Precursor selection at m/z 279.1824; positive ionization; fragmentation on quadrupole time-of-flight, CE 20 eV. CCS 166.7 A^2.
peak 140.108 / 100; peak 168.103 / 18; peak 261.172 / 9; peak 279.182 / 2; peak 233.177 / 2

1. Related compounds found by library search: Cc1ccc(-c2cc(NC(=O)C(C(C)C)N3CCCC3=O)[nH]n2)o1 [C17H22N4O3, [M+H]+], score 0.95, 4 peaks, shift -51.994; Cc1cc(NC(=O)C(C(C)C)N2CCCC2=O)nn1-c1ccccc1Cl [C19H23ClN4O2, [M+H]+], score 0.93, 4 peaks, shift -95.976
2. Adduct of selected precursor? [M+H]+
3. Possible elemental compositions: C11H23FN4O3 (-1.1 ppm), C12H27N2O3P (-2.9 ppm), C14H22N4O2 (+3.0 ppm), C14H30OS2 (+4.7 ppm), C9H23ClN8 (+6.1 ppm); 9 CHNOPSFCl formulas within 10 ppm
4. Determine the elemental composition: C14H22N4O2
5. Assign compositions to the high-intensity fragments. 261.172 C14H21N4O+, 168.103 C9H14NO2+, 140.108 C8H14NO+
6. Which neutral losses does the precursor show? H2O (water) to 261.172
7. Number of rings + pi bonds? 6
8. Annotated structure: C(C)(C)C(C(=O)Nc1cc(C)n(C)n1)N1CCCC1=O
